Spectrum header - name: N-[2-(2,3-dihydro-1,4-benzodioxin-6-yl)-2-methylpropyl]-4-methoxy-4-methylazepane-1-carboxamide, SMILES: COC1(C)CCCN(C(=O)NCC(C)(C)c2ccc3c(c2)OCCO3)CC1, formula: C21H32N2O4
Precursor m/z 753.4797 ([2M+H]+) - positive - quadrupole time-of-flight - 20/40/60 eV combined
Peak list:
Dominant, over 30%: 345.218 377.244 | Intermediate, 5 to 30%: 112.112 138.091 155.118 | Minor, up to 5%: 170.118 191.107
Ion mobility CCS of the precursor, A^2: 281.4
